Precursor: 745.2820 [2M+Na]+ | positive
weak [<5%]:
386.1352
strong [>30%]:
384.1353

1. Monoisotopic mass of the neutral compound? 361.1460
2. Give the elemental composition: C18H23N3O3S
3. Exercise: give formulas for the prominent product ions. 384.1353 C18H23N3NaO3S+
4. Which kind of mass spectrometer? Bruker timsTOF Pro 2
5. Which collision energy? 20 eV
6. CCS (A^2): 255.5
